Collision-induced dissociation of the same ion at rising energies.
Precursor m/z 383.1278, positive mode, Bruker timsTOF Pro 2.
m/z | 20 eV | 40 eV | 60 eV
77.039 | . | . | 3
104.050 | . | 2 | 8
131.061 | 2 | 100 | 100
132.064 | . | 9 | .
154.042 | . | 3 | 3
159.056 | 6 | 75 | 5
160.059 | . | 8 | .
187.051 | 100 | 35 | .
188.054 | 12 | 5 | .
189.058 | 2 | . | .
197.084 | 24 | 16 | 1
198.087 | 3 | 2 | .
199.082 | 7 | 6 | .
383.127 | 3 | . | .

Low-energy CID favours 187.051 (C10H7N2O2+), whereas high-energy CID favours 131.061 (C8H7N2+).
adduct	[M+H]+
formula	C20H19ClN4O2
smiles	O=C(Cn1c(=O)cnc2ccccc21)N1CCN(c2cccc(Cl)c2)CC1
